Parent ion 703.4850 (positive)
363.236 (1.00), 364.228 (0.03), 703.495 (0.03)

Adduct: [2M+Na]+
Formula: C17H32N4O3
Precursor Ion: C34H64N8NaO6+
Instrument: Bruker timsTOF Pro 2
Collision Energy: 20 eV
Ccs: 269.5
